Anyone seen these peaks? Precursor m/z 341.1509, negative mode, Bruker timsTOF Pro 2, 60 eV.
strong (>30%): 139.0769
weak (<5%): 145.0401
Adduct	[M-H]-
Formula	C19H22N2O4
Precursor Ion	C19H21N2O4-
Fragments	139.0769 C8H11O2-
Rdbe	10
Groups	ester; benzene ring; pyrimidine
Smiles	O=C(OCCCn1c(=O)[nH]c2ccccc2c1=O)C1C2CCCCC21
